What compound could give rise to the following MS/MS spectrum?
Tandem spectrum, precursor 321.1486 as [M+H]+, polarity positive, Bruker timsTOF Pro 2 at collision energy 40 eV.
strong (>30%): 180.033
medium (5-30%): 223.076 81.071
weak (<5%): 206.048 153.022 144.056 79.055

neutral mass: 320.1404
precursor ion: C16H22ClN4O+
fragments: 223.076 C10H12ClN4+; 180.033 C8H7ClN3+; 153.022 C7H6ClN2+; 81.071 C6H9+
formula: C16H21ClN4O
rdbe: 8
groups: amide; aniline nitrogen; nitrile; pyridine; piperazine; aryl chloride
smiles: C(CC(=O)N1CCN(c2ncc(C#N)cc2Cl)CC1)C(C)C
